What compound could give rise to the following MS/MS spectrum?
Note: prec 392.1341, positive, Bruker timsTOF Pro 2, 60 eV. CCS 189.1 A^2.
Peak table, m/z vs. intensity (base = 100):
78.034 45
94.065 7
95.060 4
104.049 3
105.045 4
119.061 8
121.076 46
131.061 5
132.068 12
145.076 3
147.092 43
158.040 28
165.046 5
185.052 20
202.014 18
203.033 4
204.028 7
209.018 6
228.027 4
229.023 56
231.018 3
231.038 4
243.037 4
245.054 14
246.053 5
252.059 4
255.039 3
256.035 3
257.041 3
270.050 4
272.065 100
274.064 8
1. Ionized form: [M+H]+
2. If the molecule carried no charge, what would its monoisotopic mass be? 391.1267
3. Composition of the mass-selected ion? C21H19FN5S+
4. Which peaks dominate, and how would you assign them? 272.065 C14H11FN3S+, 229.023 C12H6FN2S+, 147.092 C9H11N2+, 121.076 C7H9N2+, 78.034 C5H4N+
5. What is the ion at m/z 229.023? C12H6FN2S+
6. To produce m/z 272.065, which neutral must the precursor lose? C7H8N2
7. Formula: C21H18FN5S
8. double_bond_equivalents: 15
9. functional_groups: aniline nitrogen; benzene ring; pyridine; piperazine; thiophene; pyrimidine; aryl fluoride
10. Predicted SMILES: Fc1ccc(-c2csc3ncnc(N4CCN(c5ccccn5)CC4)c23)cc1
11. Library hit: 1-[5-(4-fluorophenyl)thieno[2,3-d]pyrimidin-4-yl]-4-(pyridin-2-yl)piperazine
